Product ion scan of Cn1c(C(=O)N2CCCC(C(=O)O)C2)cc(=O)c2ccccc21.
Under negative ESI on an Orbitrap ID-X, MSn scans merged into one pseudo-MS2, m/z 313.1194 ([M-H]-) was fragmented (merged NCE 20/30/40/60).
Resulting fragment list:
52.019(6)
65.999(12)
102.035(13)
115.043(2)
128.051(9)
130.066(2)
157.053(12)
158.061(100)
269.129(6)
313.119(12)
